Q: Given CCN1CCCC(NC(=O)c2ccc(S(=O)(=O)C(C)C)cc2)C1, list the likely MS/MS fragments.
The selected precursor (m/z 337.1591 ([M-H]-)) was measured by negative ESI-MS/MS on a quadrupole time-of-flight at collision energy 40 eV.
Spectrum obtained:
S (> 30 %)	183.0486 [C9H11O2S-], 139.9939 [C6H4O2S-]
M (5–30 %)	183.0540, 107.0190 [C3H7O2S-]
W (≤ 5 %)	76.0322 [C6H4-]
